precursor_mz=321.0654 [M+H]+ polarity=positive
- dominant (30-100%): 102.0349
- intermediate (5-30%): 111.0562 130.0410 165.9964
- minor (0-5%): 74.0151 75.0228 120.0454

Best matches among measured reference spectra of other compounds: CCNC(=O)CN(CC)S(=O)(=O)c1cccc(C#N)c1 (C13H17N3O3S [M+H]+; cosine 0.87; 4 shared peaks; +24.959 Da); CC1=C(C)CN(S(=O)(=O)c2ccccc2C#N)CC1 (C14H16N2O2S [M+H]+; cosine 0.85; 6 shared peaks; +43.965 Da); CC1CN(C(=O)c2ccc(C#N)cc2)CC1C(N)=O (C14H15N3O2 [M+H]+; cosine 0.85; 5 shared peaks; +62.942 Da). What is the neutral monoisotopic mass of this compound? 320.0579. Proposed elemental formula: C13H12N4O4S. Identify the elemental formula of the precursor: C13H13N4O4S+. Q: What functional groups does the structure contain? amide, nitrile, sulfonamide, benzene ring. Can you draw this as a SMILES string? Cc1cc(N(CC(N)=O)S(=O)(=O)c2cccc(C#N)c2)no1. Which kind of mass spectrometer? Bruker timsTOF Pro 2. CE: 40 eV. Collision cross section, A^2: 168.7.
